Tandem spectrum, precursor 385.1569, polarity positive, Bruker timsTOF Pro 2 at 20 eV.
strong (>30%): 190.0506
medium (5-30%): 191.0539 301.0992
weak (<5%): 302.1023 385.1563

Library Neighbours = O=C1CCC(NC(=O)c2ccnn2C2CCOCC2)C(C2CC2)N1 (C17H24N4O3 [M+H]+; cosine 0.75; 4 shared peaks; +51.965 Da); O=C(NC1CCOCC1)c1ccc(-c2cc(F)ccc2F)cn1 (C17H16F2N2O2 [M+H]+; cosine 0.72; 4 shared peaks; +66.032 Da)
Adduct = [M+H]+
Candidate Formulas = C11H25ClF4N6S (+2.6 ppm), C21H21FN2O4 (+2.8 ppm), C11H19F3N8O4 (+3.9 ppm), C11H20ClF3N10 (-4.4 ppm), C16H19F3N6O2 (-6.6 ppm); 113 CHNOPSFCl formulas within 10 ppm
Formula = C21H21FN2O4
Smiles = C1COCCC1N(C(=O)c1cccc(N2CCOC2=O)c1)c1cccc(F)c1
